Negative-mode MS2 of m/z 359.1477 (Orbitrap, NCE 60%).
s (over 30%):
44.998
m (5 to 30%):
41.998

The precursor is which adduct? [M+HCOO]-
Formula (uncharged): C15H18N6O2
The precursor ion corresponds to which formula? C16H19N6O4-
What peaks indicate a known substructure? 41.998 = cyanate
Predicted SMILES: NC(=O)c1ccc(C(=O)N2CCCC(Cn3ccnn3)C2)nc1
